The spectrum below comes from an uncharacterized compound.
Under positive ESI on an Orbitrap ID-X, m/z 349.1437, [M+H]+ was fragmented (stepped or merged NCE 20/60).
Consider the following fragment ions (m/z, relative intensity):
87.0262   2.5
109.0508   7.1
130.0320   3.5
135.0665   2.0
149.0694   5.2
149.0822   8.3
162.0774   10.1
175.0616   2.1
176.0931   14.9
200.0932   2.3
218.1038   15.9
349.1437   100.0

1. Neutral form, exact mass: 348.1368
2. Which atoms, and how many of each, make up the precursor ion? C15H21N6O2S+
3. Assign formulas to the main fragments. 218.1038 C10H12N5O+, 176.0931 C8H10N5+, 162.0774 C7H8N5+, 149.0694 C6H7N5+, 130.0320 C5H8NOS+
4. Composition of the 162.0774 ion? C7H8N5+
5. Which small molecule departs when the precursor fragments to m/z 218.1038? C5H9NOS
6. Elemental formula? C15H20N6O2S
7. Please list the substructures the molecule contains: amide; aniline nitrogen; thioether; morpholine; pyrimidine
8. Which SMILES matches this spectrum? Cc1cc(N2CCOC(C(=O)N3CCSCC3)C2)n2ncnc2n1
